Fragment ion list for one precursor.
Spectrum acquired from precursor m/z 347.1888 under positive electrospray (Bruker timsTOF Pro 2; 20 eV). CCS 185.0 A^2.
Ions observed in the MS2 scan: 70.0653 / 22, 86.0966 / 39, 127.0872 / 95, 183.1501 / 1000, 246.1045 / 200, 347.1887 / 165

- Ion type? [M+H]+
- Monoisotopic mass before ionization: 346.1805
- Formula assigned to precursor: C18H24FN4O2+
- For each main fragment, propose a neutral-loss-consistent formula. 246.1045 C13H13FN3O+; 183.1501 C10H19N2O+; 127.0872 C6H11N2O+
- Determine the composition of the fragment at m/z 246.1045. C13H13FN3O+
- The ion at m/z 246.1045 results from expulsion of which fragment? C5H11NO
- Key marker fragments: 70.0653 = pyrrolinium (proline/pyrrolidine immonium)
- Candidate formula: C18H23FN4O2
- What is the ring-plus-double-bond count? 9
- Annotated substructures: amide, tertiary amine, benzene ring, pyrrolidine, aryl fluoride
- Structure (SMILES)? CC(C)(C)NC(=O)C1CCCN1Cc1nc(-c2ccccc2F)no1
